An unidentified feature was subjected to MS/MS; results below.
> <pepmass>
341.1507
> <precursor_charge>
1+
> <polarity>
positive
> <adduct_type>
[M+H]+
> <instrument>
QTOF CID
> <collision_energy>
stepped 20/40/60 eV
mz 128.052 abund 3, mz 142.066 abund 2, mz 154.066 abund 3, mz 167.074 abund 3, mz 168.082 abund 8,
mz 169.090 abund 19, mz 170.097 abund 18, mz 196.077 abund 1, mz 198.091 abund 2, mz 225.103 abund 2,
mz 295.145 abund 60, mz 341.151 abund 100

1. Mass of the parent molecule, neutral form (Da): 340.1423
2. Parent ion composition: C19H21N2O4+
3. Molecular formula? C19H20N2O4
4. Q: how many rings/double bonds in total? 11
5. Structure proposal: O=C(c1cc(C2CC2)nc2ccccc12)N1CCCC(O)(C(=O)O)C1
